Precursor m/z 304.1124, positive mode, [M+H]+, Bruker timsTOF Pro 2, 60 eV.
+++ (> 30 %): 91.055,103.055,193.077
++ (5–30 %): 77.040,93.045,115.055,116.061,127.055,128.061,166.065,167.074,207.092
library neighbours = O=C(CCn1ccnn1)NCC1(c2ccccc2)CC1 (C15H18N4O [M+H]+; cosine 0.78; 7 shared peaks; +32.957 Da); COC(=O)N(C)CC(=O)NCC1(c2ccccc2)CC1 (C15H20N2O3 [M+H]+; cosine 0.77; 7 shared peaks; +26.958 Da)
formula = C15H17N3O2S
diagnostic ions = 77.040 = phenyl
rdbe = 9
smiles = c1ccnc(NCC2(c3ccccc3)CC2)c1S(N)(=O)=O
